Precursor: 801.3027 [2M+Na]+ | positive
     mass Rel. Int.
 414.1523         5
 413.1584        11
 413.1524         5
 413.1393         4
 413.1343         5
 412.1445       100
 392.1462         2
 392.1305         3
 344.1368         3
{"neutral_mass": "389.1551", "formula": "C20H21F2N3O3", "instrument": "Bruker timsTOF Pro 2", "collision_energy": "40 eV", "ccs": "271.9"}
